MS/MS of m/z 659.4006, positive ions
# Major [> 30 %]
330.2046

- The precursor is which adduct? [2M+H]+
- Determine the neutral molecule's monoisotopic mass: 329.1964
- Write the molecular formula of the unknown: C16H23N7O
- Count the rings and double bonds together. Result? 9
- Substructure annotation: amide, pyrrolidine
- Connectivity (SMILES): CC1CC(CNC(=O)CC2CCC2)CN1c1ccc2nnnn2n1
- Library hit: 2-cyclobutyl-N-[(5-methyl-1-{[1,2,3,4]tetrazolo[1,5-b]pyridazin-6-yl}pyrrolidin-3-yl)methyl]acetamide
- Which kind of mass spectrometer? Bruker timsTOF Pro 2
- Energy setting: 20 eV
- CCS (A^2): 250.3
